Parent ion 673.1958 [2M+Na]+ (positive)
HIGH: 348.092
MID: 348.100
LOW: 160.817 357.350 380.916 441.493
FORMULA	C15H14F3N3O2
INSTRUMENT	Bruker timsTOF Pro 2
COLLISION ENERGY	20/40/60 eV combined
CCS	258.9
